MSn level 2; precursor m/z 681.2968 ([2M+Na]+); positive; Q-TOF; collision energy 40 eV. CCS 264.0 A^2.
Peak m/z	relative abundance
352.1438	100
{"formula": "C18H20FN3O2", "precursor_ion": "C36H40F2N6NaO4+"}
